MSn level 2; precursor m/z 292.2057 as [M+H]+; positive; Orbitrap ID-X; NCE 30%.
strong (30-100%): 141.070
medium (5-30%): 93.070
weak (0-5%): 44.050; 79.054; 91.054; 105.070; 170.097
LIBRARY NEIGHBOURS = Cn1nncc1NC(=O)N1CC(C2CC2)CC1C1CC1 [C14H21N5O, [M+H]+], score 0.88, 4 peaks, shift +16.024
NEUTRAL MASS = 291.1987
CANDIDATE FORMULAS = C11H23F2N7 (+0.4 ppm), C21H25N (-0.9 ppm), C13H29N3O2S (+1.3 ppm), C18H26FNO (-4.9 ppm)
FORMULA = C21H25N
PRECURSOR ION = C21H26N+
CLASS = Benzenoids / Naphthalenes
NAME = terbinafine
SMILES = CN(CC=CC#CC(C)(C)C)Cc1cccc2ccccc12
